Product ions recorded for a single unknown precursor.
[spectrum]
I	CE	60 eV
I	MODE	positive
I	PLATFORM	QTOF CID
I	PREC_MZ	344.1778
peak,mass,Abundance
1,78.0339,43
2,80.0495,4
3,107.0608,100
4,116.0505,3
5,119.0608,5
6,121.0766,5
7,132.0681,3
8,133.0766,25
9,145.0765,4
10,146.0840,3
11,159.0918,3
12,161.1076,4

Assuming [M+H]+, subtracting the adduct gives 344.1778 - 1.0073 = 343.1705 Da for the neutral.
formula_candidates=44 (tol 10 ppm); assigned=C19H22FN3O2; error=+2.7 ppm; rdbe=10
Breaking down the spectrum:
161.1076 C10H13N2+, loss of C9H10FNO2
133.0766 C8H9N2+, loss of C11H14FNO2
121.0766 C7H9N2+, loss of C12H14FNO2
119.0608 C7H7N2+, loss of C12H16FNO2
107.0608 C6H7N2+, loss of C13H16FNO2
80.0495 C5H6N+, loss of C14H17FN2O2
78.0339 C5H4N+, loss of C14H19FN2O2
Matched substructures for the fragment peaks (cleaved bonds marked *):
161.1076 *C1CCN(c2ccccn2)CC1
80.0495 *c1ccccn1
78.0339 *c1ccccn1
Everything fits 2-(2-fluorophenoxy)-N-methyl-N-[1-(pyridin-2-yl)piperidin-4-yl]acetamide, C19H22FN3O2, SMILES CN(C(=O)COc1ccccc1F)C1CCN(c2ccccn2)CC1.
